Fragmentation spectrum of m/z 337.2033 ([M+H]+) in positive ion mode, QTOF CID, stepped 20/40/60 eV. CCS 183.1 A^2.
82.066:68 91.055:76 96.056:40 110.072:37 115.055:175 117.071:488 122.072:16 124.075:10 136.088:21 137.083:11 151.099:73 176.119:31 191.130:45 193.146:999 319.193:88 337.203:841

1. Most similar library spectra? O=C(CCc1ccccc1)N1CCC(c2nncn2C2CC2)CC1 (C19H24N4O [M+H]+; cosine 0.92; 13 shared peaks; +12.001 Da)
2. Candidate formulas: C19H29ClN2O (-2.4 ppm), C20H24N4O (+3.0 ppm), C15H24F4N4 (+6.9 ppm); 24 CHNOPSFCl formulas within 10 ppm
3. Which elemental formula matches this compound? C20H24N4O
4. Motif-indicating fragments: 91.055 = benzyl/tropylium
5. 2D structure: O=C(C1Cc2ccccc2C1)N1CCC(c2nncn2C2CC2)CC1
